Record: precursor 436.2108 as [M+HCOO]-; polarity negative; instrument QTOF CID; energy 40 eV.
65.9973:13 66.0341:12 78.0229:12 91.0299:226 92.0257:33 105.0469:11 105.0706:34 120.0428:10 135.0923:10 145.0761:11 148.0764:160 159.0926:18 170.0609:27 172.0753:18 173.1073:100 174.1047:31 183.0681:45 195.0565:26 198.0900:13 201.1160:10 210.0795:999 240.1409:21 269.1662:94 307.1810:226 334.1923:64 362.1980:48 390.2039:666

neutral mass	391.2121
formula	C21H25N7O
neutral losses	CH2O2 (formic acid from the adduct) to 390.2039
smiles	Cc1ccc(C(=O)NCC23CCCC2CN(c2ccc4nnnn4n2)C3)c(C)c1
